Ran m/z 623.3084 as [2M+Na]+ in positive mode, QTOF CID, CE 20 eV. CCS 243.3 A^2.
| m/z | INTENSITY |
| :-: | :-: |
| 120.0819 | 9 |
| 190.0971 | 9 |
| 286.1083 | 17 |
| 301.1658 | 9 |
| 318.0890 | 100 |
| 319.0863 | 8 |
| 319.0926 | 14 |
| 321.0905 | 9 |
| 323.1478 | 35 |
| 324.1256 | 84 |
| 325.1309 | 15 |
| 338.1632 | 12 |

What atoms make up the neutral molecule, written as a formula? C16H20N4O2
Formula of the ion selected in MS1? C32H40N8NaO4+
What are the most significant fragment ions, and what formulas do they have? 323.1478 C16H20N4NaO2+; 190.0971 C10H12N3O+
Proposed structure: Cc1ccccc1-c1nc(CNC(=O)NC2CC(C)C2)no1
Compound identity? 3-(3-methylcyclobutyl)-1-{[5-(2-methylphenyl)-1,2,4-oxadiazol-3-yl]methyl}urea
